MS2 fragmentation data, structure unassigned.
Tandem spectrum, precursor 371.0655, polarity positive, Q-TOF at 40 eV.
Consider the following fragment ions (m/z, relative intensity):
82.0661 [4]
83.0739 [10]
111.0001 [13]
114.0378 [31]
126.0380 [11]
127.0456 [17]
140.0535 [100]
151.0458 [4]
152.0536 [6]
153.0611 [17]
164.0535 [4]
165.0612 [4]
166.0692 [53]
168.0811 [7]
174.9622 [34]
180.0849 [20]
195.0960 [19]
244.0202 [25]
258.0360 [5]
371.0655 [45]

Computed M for [M+H]+: 371.0655 - 1.0073 = 370.0582
Accurate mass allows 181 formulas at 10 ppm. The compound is C16H19ClN2O2S2 (+1.6 ppm, 8 rings plus double bonds).
Fragments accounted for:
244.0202 C10H11ClNO2S+, loss of C6H9NS
195.0960 C10H15N2S+, loss of C6H5ClO2S
180.0849 C10H14NS+, loss of C6H6ClNO2S
174.9622 C6H4ClO2S+, loss of C10H16N2S
166.0692 C9H12NS+, loss of C7H8ClNO2S
140.0535 C7H10NS+, loss of C9H10ClNO2S
114.0378 C5H8NS+, loss of C11H12ClNO2S
Substructure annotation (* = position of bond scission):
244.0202 *CCCN(C*)S(=O)(=O)c1ccccc1Cl
195.0960 *N1CCCC(c2nc(C)c(C)s2)C1
180.0849 *CCCC(C*)c1nc(C)c(C)s1
174.9622 *S(=O)(=O)c1ccccc1Cl
This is 1-(2-chlorobenzenesulfonyl)-3-(4,5-dimethyl-1,3-thiazol-2-yl)piperidine (C16H19ClN2O2S2): Cc1nc(C2CCCN(S(=O)(=O)c3ccccc3Cl)C2)sc1C
